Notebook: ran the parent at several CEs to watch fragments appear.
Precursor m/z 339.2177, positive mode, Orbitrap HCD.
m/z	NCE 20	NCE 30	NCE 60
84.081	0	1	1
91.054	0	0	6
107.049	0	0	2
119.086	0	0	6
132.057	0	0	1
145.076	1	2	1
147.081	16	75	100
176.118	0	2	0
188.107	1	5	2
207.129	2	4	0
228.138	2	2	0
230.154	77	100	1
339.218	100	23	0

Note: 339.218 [C20H27N4O+] is the top peak at low CE, replaced by 147.081 [C10H11O+] once the energy is high.
ADDUCT: [M+H]+
FRAGMENTS: 230.154 C15H20NO+; 147.081 C10H11O+
FORMULA: C20H26N4O
SMILES: CN(c1ccncn1)C1CCN(CCc2ccc3c(c2)CCO3)CC1
